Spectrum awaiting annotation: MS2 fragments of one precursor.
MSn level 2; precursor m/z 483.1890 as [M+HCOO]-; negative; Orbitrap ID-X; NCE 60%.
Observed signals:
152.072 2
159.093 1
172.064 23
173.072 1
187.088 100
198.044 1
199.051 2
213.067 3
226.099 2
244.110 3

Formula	C23H26N4O5
Groups	amide, methoxy, benzene ring
Name	3-(4-{[(3,5-DIMETHOXYPHENYL)CARBAMOYL]METHYL}-3-OXO-3,4-DIHYDROQUINOXALIN-2-YL)-N-ETHYLPROPANAMIDE
Smiles	CCNC(=O)CCc1nc2ccccc2n(CC(=O)Nc2cc(OC)cc(OC)c2)c1=O
